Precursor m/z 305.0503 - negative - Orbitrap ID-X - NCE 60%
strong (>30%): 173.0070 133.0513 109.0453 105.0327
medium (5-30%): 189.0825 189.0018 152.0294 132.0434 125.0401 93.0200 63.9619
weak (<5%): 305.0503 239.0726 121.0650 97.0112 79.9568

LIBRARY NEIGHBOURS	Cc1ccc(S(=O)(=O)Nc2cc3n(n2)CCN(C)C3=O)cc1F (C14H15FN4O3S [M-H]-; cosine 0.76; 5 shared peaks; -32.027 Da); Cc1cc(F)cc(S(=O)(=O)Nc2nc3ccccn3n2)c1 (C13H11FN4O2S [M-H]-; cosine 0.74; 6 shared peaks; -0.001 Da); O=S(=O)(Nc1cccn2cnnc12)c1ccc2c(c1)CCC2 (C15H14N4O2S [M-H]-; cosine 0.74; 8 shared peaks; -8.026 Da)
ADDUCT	[M-H]-
NEUTRAL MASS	306.0587
CANDIDATE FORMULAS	C8H11F5N4OS (+0.7 ppm), C11H13F2N2O4P (-1.7 ppm), C8H20ClN2O4PS (+1.9 ppm), C13H11FN4O2S (-3.6 ppm); 33 CHNOPSFCl formulas within 5 ppm
FORMULA	C13H11FN4O2S
PRECURSOR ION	C13H10FN4O2S-
FRAGMENTS	133.0513 C6H5N4-; 132.0434 C6H4N4-; 109.0453 C7H6F-; 63.9619 O2S-
SMILES	Cc1cc(S(=O)(=O)Nc2cccn3cnnc23)ccc1F
NAME	4-FLUORO-3-METHYL-N-{[1,2,4]TRIAZOLO[4,3-A]PYRIDIN-8-YL}BENZENE-1-SULFONAMIDE
